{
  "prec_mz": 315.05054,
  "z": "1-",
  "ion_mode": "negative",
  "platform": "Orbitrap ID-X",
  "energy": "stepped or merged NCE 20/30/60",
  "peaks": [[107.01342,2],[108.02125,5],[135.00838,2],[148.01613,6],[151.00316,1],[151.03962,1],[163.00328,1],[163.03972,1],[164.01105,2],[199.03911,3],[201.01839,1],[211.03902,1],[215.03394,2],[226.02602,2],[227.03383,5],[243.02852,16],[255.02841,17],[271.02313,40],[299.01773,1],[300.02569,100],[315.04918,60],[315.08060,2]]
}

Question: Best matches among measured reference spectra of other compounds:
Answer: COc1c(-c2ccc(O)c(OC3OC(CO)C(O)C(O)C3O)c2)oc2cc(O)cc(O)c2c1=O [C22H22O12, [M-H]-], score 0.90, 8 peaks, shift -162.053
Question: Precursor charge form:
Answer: [M-H]-
Question: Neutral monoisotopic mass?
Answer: 316.0583
Question: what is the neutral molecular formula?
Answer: C16H12O7
Question: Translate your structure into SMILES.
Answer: c1(O)ccc(-c2oc3cc(O)cc(O)c3c(=O)c2OC)cc1O
Question: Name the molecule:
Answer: 3-O-Methylquercetin
